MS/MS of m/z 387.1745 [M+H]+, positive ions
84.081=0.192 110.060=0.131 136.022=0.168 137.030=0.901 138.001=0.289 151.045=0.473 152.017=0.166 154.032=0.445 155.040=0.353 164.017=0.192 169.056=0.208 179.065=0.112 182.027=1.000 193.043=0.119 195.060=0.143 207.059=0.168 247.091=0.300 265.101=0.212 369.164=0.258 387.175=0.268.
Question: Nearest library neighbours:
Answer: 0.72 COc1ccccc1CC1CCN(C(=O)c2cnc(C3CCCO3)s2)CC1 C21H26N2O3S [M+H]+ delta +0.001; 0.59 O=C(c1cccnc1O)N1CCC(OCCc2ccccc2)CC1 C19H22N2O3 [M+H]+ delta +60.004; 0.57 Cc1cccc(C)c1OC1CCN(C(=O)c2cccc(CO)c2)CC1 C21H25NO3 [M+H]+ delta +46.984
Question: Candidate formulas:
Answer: C21H26N2O3S (+2.1 ppm), C13H23ClN10O2 (-5.6 ppm), C14H31N2O6PS (+8.2 ppm), C18H36Cl2S2 (+9.5 ppm); 100 CHNOPSFCl formulas within 10 ppm
Question: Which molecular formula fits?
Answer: C21H26N2O3S
Question: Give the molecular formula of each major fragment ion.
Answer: 182.027 C8H8NO2S+; 155.040 C7H9NOS+; 154.032 C7H8NOS+; 151.045 C8H9NS+; 137.030 C7H7NS+
Question: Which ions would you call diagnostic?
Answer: 84.081 = tetrahydropyridinium (piperidine type)
Question: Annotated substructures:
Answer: amide, benzene ring, piperidine, thiazole
Question: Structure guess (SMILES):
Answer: Cc1ccc(C)c(OC2CCN(C(=O)c3cnc(C4CCCO4)s3)CC2)c1
Question: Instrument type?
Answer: Bruker timsTOF Pro 2
Question: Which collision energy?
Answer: 40 eV
Question: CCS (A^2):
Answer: 205.1
